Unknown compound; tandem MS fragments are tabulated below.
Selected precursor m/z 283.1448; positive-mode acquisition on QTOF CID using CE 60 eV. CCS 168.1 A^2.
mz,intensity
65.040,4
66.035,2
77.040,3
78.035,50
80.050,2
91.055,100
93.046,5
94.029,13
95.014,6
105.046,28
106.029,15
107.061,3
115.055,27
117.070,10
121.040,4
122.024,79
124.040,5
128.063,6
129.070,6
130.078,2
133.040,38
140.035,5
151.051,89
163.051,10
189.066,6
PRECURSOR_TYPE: [M+H]+
Neutral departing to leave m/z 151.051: C10H12
Elemental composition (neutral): C17H18N2O2
Which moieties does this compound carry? carboxylic acid; aniline nitrogen; benzene ring; pyridine; pyrrolidine
Tentative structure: O=C(O)c1ccc(N2CCC(Cc3ccccc3)C2)nc1
